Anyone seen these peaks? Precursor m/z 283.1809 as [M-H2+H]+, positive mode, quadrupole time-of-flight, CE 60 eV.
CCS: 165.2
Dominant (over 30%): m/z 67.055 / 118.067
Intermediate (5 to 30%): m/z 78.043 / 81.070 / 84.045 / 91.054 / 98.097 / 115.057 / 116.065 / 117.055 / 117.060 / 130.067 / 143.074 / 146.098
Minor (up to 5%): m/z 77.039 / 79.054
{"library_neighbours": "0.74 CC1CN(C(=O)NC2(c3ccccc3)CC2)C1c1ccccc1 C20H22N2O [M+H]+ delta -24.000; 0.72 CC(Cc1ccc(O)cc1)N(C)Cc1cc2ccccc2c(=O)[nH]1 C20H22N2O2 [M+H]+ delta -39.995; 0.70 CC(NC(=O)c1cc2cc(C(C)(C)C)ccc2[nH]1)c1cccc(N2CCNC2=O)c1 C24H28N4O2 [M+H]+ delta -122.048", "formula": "C18H24N2O", "precursor_ion": "C18H23N2O+", "fragments": "143.074 C10H9N+, 130.067 C9H8N+, 118.067 C8H8N+, 98.097 C6H12N+, 91.054 C7H7+, 84.045 C4H6NO+, 81.070 C6H9+, 67.055 C5H7+", "smiles": "CC(CNC(=O)CC1C=CCC1)N1CCc2ccccc21", "name": "2-(cyclopent-2-en-1-yl)-N-[2-(2,3-dihydro-1H-indol-1-yl)propyl]acetamide"}
